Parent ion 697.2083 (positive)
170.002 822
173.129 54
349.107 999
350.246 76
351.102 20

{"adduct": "[2M+H]+", "formula": "C16H17ClN4O3", "fragments": "170.002 C7H5ClNO2+", "smiles": "COc1ncc(C(=O)N2CCC(c3nc(C4CC4)no3)C2)cc1Cl", "instrument": "Bruker timsTOF Pro 2", "collision_energy": "stepped 20/40/60 eV", "ccs": "257.5"}
